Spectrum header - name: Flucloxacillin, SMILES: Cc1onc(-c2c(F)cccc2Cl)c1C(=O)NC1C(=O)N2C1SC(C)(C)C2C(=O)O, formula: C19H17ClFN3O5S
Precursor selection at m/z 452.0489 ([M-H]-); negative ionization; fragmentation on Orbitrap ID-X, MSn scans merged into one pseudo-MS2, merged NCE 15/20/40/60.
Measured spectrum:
mz,intensity
41.0031,7
41.9983,10
74.9908,2
83.0137,70
151.9907,3
154.0330,3
191.0015,16
233.0117,18
247.9931,2
248.9886,5
263.0042,4
275.0287,6
290.9989,100
311.0049,97
388.0511,20
408.0572,10
